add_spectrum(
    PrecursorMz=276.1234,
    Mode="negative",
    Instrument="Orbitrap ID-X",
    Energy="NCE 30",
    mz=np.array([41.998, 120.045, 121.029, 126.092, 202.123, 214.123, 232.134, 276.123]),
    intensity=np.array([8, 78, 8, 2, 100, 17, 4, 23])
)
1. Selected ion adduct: [M-H]-
2. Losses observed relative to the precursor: CO2 (carbon dioxide) to 232.134
3. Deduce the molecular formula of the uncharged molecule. C15H19NO4
4. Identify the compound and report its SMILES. O=C(O)c1ccc(C(=O)N2CCCC2CCCO)cc1
